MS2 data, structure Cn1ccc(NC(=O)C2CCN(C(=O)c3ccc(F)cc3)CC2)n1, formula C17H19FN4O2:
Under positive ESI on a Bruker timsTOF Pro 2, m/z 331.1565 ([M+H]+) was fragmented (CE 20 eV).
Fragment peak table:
- MAJOR (above 30% of base peak): 234.0933 [C13H13FNO2+] 331.1577 [C17H20FN4O2+] 206.0984 [C12H13FNO+] 123.0247 [C7H4FO+] 98.0719 [C4H8N3+]
- MINOR (below 5%): 148.0872 [C8H10N3+] 191.1292 [C10H15N4+]
CCS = 173.2
